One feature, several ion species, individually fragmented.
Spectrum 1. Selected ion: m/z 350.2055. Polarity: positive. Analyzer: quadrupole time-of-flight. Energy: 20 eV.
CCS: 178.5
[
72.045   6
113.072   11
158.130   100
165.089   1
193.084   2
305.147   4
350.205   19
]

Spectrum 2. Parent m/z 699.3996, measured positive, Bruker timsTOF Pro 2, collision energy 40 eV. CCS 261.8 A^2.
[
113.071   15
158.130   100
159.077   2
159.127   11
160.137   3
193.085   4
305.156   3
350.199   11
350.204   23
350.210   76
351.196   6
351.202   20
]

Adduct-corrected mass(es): 349.1982 from 350.2055 as [M+H]+; 349.1962 from 699.3996 as [2M+H]+.
State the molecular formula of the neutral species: C16H26F3N3O2
Determine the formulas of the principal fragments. from the [2M+H]+ precursor, 158.130 C7H16N3O+; 113.071 C5H9N2O+
Structure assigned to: N,N-dimethyl-4-{2-[4-(trifluoromethyl)cyclohexyl]acetyl}piperazine-1-carboxamide
Suggested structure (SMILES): CN(C)C(=O)N1CCN(C(=O)CC2CCC(C(F)(F)F)CC2)CC1
